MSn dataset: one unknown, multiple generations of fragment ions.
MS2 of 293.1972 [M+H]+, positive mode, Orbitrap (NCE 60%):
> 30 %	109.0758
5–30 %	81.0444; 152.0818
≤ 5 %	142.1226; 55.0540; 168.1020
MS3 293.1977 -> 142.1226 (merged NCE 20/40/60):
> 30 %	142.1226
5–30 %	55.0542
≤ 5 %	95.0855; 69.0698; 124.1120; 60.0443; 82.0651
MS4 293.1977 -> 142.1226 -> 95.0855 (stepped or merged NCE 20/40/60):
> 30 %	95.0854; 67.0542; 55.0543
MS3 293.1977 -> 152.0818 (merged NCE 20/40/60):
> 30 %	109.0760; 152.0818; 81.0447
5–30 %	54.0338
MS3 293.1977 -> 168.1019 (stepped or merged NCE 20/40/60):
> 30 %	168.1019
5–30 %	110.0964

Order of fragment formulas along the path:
C15H25N4O2+ -(C7H9N3O)-> C8H16NO+ -(CH5NO)-> C7H11+
C15H25N4O2+ -(C8H15NO)-> C7H10N3O+
C15H25N4O2+ -(C6H11N3)-> C9H14NO2+
1. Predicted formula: C15H24N4O2
2. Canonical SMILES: CCn1ccnc1CNC(=O)N1CC(C)(C)C2COCC21
3. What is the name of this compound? rac-(3aR,6aS)-N-[(1-ethyl-1H-imidazol-2-yl)methyl]-3,3-dimethyl-hexahydro-1H-furo[3,4-b]pyrrole-1-carboxamide
